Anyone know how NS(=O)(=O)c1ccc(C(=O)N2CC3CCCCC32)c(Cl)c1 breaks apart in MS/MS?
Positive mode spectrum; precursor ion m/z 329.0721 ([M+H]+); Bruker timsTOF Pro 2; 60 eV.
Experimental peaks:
Big peaks (30-100%) | 99.0005	126.9957	154.0064	154.9902
Mid-size peaks (5-30%) | 72.9846	90.0345	91.0545	95.0862	108.9844	111.0004	126.0114	137.9875	138.9969	217.9682
Small peaks (0-5%) | 77.0390	91.0423	93.0701	109.9918	133.0535
